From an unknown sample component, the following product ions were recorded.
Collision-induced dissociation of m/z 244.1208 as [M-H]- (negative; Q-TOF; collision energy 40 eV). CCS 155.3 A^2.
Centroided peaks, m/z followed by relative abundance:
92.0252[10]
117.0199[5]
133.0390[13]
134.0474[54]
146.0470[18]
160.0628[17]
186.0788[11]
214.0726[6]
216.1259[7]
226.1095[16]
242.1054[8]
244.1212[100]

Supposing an [M-H]- ion, M works out to 244.1208 + 1.0073 = 245.1281 Da.
8 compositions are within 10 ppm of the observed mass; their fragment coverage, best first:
C12H15N5O +1.7 ppm, 100%
C11H19NO5 +7.2 ppm, 94%
C10H20N3O2P -5.0 ppm, 64%
C9H16FN5O2 -3.0 ppm, 28%
C12H15N5O was retained as the molecular formula: +1.7 ppm, RDBE 8, best fragment agreement.
MS2 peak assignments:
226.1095 C12H12N5-, loss of water (H2O)
216.1259 C11H14N5-, loss of carbon monoxide (CO)
214.0726 C10H8N5O-, loss of C2H6
186.0788 C9H8N5-, loss of C3H6O
160.0628 C7H6N5-, loss of C5H8O
146.0470 C6H4N5-, loss of C6H10O
134.0474 C5H4N5-, loss of C7H10O; deprotonated adenine
117.0199 C5HN4-, loss of C7H13NO
Pieces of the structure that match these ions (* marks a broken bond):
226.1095 *C1CCC2CCN(c3ncnc4nc[nH]c34)C12
216.1259 *CCC1CCN(c2ncnc3nc[nH]c23)C1*
186.0788 *C1CCN(c2ncnc3nc[nH]c23)C1*
160.0628 *CCN(*)c1ncnc2nc[nH]c12
So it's OC1CCC2CCN(c3ncnc4nc[nH]c34)C12, which fits C12H15N5O.
